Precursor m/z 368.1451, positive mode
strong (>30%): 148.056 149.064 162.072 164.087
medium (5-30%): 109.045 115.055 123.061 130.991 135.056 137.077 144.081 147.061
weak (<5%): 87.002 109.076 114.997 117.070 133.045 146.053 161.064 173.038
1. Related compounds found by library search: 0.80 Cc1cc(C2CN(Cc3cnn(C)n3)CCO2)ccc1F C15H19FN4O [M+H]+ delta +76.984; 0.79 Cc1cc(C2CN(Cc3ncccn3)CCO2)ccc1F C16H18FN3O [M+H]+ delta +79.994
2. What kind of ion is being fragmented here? [M+H]+
3. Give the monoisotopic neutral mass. 367.1366
4. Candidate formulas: C18H26NO3PS (+2.0 ppm), C17H22FN3O3S (+3.4 ppm), C16H21F4NO4 (-7.8 ppm); 84 CHNOPSFCl formulas within 10 ppm
5. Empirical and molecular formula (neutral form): C17H22FN3O3S
6. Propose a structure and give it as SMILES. Cc1cc(C2CN(S(=O)(=O)c3cn(C(C)C)cn3)CCO2)ccc1F
7. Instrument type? Bruker timsTOF Pro 2
8. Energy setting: 60 eV
9. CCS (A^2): 181.9
